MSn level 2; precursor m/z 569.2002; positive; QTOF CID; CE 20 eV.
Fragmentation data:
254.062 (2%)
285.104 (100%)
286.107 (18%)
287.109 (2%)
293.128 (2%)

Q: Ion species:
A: [2M+H]+
Q: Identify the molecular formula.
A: C16H13FN2O2
Q: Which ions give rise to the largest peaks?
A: 285.104 C16H14FN2O2+
